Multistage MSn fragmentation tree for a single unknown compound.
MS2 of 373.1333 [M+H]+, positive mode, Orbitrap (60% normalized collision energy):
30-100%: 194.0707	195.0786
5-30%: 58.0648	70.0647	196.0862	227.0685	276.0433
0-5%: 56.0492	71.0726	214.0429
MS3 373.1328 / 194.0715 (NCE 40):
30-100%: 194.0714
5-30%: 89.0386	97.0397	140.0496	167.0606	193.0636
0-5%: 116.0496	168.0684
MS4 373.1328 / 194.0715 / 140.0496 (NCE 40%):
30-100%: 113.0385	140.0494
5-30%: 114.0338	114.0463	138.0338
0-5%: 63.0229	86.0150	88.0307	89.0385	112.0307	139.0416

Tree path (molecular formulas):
C18H21N4O3S+, minus C6H13NO3S gives C12H8N3+, minus C2H2N2 gives C10H6N+
Predicted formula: C18H20N4O3S. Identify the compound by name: 2-{3-[(2,6-dimethyl-4-morpholinyl)sulfonyl]phenyl}imidazo[1,2-a]pyrimidine. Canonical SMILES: CC1CN(S(=O)(=O)c2cccc(-c3cn4cccnc4n3)c2)CC(C)O1.
